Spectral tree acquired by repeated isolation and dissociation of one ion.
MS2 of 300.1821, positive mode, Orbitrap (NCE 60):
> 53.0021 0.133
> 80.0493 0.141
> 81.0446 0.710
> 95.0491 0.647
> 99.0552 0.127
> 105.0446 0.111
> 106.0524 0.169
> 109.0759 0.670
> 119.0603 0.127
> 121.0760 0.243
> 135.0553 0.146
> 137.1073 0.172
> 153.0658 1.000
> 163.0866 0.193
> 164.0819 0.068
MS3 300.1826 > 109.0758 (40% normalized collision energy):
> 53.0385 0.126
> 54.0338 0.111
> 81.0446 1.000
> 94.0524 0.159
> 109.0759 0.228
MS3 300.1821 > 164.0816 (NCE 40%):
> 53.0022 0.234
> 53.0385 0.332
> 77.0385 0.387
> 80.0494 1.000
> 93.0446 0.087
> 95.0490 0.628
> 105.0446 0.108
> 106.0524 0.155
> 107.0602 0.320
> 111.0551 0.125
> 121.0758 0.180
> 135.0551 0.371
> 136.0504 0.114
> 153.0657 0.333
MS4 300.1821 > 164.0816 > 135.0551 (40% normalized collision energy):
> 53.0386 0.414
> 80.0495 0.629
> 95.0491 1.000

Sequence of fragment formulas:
C16H22N5O+ -(C10H13N3O)-> C6H9N2+
C16H22N5O+ -(C8H12N2)-> C8H10N3O+ -(CH3N)-> C7H7N2O+
Adduct	[M+H]+
Formula	C16H21N5O
Smiles	CCCc1nccnc1NC(=O)c1cc(C2CC2)nn1CC
